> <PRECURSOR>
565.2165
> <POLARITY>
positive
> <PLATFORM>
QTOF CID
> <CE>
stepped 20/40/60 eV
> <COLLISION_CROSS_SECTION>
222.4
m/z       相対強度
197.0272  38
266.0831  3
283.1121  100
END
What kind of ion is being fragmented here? [2M+H]+. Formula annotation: C13H18N2O3S. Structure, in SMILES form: Cc1ccc(C(=O)N2CCC(N)C2)cc1S(C)(=O)=O.
